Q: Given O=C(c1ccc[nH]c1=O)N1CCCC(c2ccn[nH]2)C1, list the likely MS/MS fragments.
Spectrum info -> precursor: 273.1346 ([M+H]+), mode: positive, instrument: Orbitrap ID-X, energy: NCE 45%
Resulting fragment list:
m/z, relative abundance %, ion
70.065, 8, C4H8N+
83.060, 8, C4H7N2+
112.039, 8, 
122.023, 17, C6H4NO2+
123.091, 6, C7H11N2+
135.091, 8, C8H11N2+
140.034, 100, 
152.118, 88, C8H14N3+
